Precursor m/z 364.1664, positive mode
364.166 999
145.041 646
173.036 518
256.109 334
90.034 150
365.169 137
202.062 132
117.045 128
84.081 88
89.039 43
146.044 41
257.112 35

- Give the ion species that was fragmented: [M+H]+
- Molecular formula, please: C21H21N3O3
- 2D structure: Cc1ccc(OC2CCN(C(=O)c3n[nH]c4ccccc4c3=O)CC2)cc1
- Which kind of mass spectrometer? Bruker timsTOF Pro 2
- CE: 20/40/60 eV combined
- CCS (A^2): 192.1
